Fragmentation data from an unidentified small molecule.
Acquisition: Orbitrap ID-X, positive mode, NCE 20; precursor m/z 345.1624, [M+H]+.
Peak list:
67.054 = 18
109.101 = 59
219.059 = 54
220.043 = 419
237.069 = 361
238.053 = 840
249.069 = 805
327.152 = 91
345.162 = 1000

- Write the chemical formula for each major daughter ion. 327.152 C19H23N2OS+, 249.069 C12H13N2O2S+, 237.069 C11H13N2O2S+, 220.043 C11H10NO2S+, 109.101 C8H13+
- Ion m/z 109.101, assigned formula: C8H13+
- What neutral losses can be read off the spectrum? H2O (water) to 327.152
- Elemental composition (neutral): C19H24N2O2S
- In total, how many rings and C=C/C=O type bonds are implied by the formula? 9
- Which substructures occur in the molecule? amide, pyridine, thiophene
- Connectivity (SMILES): CCn1ccc2sc(C)c(C(=O)NCCC3=CCCCC3)c2c1=O
- Which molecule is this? N-[2-(CYCLOHEX-1-EN-1-YL)ETHYL]-5-ETHYL-2-METHYL-4-OXO-4H,5H-THIENO[3,2-C]PYRIDINE-3-CARBOXAMIDE
